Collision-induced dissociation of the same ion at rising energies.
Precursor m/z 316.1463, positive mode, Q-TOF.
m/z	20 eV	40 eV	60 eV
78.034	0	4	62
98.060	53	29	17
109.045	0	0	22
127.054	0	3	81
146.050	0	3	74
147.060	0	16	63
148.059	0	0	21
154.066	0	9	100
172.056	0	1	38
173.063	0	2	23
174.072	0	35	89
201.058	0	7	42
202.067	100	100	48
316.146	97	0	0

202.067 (C12H9FNO+) dominates at low energy and 154.066 (C11H8N+) at high energy.
ADDUCT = [M+H]+
FORMULA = C17H18FN3O2
SMILES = O=C(NCc1cccnc1Oc1cccc(F)c1)N1CCCC1
